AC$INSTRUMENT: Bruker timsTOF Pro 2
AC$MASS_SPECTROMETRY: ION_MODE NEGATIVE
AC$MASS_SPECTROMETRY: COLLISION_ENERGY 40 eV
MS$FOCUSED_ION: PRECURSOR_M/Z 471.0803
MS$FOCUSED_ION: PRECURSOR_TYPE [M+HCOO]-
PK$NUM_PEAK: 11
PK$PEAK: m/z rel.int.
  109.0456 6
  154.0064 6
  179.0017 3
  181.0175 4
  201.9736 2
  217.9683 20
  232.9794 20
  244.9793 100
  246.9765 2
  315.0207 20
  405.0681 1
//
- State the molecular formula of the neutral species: C19H20ClFN2O4S
- List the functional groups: amide; alcohol; sulfonamide; benzene ring; piperidine; aryl fluoride; aryl chloride
- SMILES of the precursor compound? c1c(Cl)cc(C(N)=O)cc1S(=O)(=O)N1CCC(O)(Cc2ccccc2F)CC1
- Compound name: 3-chloro-5-({4-[(2-fluorophenyl)methyl]-4-hydroxypiperidin-1-yl}sulfonyl)benzamide
